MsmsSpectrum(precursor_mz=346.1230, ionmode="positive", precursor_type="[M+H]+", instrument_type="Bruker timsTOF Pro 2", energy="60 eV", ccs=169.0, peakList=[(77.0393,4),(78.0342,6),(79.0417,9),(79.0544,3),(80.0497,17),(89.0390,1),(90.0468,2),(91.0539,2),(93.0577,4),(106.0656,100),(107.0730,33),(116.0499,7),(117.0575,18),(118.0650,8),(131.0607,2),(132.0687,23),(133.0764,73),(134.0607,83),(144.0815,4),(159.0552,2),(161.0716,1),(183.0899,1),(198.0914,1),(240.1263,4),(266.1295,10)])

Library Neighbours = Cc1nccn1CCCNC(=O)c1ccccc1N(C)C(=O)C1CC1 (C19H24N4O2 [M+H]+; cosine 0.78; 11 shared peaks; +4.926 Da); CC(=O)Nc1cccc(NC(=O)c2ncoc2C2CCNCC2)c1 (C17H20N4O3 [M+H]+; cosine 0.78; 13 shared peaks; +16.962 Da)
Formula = C17H19N3O3S
Fragments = 134.0607 C8H8NO+; 133.0764 C8H9N2+; 106.0656 C7H8N+
Smiles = CC(C(=O)Nc1cccc2c1CCN2S(C)(=O)=O)c1cccnc1
